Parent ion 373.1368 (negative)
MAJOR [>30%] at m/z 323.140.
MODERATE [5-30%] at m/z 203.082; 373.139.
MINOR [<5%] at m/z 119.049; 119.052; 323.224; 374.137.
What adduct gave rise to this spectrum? [M-H]-. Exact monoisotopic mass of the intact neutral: 374.1442. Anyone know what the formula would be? C20H20F2N2O3. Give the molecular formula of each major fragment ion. 323.140 C19H19N2O3-; 203.082 C11H11N2O2-. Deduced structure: CC(NC(=O)c1ccccc1N1CCCC1=O)c1ccccc1OC(F)F. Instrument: Bruker timsTOF Pro 2. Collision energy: 20 eV. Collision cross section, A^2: 182.4.
